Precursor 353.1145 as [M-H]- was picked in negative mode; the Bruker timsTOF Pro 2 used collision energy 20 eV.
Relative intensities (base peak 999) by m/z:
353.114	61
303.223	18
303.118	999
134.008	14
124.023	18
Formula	C17H20F2N2O2S
Groups	amide; thioether; benzene ring; piperidine
Smiles	c1(SC(F)F)ccccc1NC(=O)C1CCN(C(=O)C2CC2)CC1
Name	1-cyclopropanecarbonyl-N-{2-[(difluoromethyl)sulfanyl]phenyl}piperidine-4-carboxamide
